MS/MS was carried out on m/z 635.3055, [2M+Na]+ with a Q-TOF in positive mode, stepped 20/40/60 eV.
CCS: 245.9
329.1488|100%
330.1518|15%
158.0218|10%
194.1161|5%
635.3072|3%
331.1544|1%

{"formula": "C16H22N2O4", "fragments": "194.1161 C9H17NNaO2+; 158.0218 C7H5NNaO2+", "name": "2-(azocan-1-yl)-2-oxoethyl 6-methyl-2-oxo-1,2-dihydropyridine-3-carboxylate", "smiles": "Cc1ccc(C(=O)OCC(=O)N2CCCCCCC2)c(=O)[nH]1"}
